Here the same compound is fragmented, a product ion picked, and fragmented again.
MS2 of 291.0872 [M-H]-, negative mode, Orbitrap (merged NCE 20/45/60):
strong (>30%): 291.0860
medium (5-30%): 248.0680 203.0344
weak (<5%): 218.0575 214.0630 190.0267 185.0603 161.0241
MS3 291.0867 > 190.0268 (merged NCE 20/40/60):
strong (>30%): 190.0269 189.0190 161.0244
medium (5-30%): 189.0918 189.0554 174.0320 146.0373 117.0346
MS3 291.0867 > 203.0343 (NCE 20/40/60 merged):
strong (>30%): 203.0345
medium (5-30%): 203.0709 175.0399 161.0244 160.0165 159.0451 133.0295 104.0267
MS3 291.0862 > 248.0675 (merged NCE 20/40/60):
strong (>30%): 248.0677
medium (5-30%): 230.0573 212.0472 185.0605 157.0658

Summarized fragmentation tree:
C15H15O6- -(C5H9O2)-> C10H6O4-
C15H15O6- -(C4H8O2)-> C11H7O4-
C15H15O6- -(C2H3O)-> C13H12O5-
{"formula": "C15H16O6", "class": "2-benzopyrans", "np_class": "Shikimates and Phenylpropanoids / Coumarins", "name": "Altenuene", "smiles": "COc1cc(O)c2c(c1)C1=CC(O)C(O)CC1(C)OC2=O", "main_family": "Pleosporaceae"}
